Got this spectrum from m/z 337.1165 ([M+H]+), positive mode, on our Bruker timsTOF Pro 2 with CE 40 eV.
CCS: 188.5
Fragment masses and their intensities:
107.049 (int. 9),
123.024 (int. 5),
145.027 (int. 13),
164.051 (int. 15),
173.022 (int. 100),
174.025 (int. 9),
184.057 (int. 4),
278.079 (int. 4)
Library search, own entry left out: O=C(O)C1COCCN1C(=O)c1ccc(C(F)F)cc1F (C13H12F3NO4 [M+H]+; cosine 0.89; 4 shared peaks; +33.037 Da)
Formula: C17H15F3N2O2
Fragment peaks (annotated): 173.022 C8H4F3O+; 145.027 C7H4F3+; 107.049 C7H7O+
double_bond_equivalents: 10
Any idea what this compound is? N-{4-[(methylcarbamoyl)methyl]phenyl}-4-(trifluoromethyl)benzamide
Deduced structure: CNC(=O)Cc1ccc(NC(=O)c2ccc(C(F)(F)F)cc2)cc1
